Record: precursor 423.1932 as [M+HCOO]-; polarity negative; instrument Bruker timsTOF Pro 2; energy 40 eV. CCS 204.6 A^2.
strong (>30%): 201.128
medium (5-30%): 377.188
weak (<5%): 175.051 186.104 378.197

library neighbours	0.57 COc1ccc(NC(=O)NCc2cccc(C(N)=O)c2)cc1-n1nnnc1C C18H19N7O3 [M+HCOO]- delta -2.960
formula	C23H26N2O3
precursor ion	C24H27N2O5-
neutral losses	CH2O2 (formic acid from the adduct) to 377.188
groups	amide, benzene ring
smiles	CC(C)c1ccc2c(c1)C1(CCO2)CC1C(=O)NCc1cccc(C(N)=O)c1
